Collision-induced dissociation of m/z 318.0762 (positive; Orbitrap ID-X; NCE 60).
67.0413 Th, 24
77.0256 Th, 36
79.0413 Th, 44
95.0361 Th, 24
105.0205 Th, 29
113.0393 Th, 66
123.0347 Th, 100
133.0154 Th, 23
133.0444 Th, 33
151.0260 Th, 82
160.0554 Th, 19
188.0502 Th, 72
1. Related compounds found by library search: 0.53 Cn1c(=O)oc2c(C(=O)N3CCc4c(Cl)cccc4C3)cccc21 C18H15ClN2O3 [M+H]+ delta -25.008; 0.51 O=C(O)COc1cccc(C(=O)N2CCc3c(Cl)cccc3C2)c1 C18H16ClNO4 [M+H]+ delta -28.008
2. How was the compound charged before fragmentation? [M+H]+
3. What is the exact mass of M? 317.0700
4. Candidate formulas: C11H12F5NO4 (+0.9 ppm), C16H12FNO5 (-3.2 ppm), C14H20ClNOS2 (+4.5 ppm); 31 CHNOPSFCl formulas within 5 ppm
5. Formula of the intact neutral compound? C16H12FNO5
6. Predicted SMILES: CCOC(=O)c1cc(-c2ccc(Oc3ccc(F)cc3)o2)on1
